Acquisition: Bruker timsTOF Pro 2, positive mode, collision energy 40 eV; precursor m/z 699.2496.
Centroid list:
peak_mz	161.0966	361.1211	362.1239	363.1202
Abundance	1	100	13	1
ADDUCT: [2M+Na]+
NEUTRAL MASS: 338.1300
FORMULA: C16H22N2O4S
RDBE: 7
SMILES: COc1ccc(C(NC(=O)CN2CCCS2(=O)=O)C2CC2)cc1
